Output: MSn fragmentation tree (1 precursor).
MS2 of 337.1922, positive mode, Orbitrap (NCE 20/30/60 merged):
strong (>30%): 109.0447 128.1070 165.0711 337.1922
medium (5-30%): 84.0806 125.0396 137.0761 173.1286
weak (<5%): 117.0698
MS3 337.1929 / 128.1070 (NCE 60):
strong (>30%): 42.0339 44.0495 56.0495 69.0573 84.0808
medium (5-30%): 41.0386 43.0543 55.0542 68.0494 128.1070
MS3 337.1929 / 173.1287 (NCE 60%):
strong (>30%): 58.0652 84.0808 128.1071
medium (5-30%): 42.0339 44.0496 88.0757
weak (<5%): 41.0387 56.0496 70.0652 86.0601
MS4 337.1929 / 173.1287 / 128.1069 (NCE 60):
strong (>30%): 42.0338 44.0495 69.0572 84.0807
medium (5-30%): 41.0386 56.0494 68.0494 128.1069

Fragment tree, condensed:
C18H26FN2O3+, minus C11H12FNO2 gives C7H14NO+
C18H26FN2O3+, minus C10H9FO gives C8H17N2O2+, minus CH3NO gives C7H14NO+
- So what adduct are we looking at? [M+H]+
- Proposed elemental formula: C18H25FN2O3
- Canonical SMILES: CC(C)(C(=O)NC1CCCOc2cc(F)ccc21)N1CCOCC1
